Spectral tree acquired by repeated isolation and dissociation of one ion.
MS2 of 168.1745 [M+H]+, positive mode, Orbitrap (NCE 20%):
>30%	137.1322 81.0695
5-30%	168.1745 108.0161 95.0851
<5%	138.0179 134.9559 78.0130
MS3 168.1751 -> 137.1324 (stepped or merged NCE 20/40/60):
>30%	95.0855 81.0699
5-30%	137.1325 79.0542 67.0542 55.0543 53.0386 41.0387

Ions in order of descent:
C11H22N+ -(CH5N)-> C10H17+
Q: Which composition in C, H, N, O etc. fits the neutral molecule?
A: C11H21N
Q: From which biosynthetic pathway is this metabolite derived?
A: Terpenoids / Monoterpenoids / Camphane monoterpenoids
Q: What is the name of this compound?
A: N,2,3,3-tetramethylbicyclo[2.2.1]heptan-2-amine
Q: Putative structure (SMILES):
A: CNC1(C)C2CCC(C2)C1(C)C
Q: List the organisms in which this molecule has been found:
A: Wettsteinia inversa
